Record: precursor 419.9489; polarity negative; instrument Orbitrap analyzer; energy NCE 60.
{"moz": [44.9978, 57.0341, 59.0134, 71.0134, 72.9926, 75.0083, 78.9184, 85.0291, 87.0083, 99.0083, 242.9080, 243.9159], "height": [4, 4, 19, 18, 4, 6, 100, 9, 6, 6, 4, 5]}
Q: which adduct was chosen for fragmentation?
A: [M-H]-
Q: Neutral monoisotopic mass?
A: 420.9564
Q: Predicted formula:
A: C14H13BrClNO7
Q: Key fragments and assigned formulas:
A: 78.9184 Br-; 71.0134 C3H3O2-; 59.0134 C2H3O2-
Q: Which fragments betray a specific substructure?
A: 78.9184 = bromide; 59.0134 = acetate or sugar cross-ring ion
Q: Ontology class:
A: Organooxygen compounds / Carbohydrates and carbohydrate conjugates
Q: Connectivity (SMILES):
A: O=C(O)C1OC(Oc2c[nH]c3ccc(Br)c(Cl)c23)C(O)C(O)C1O
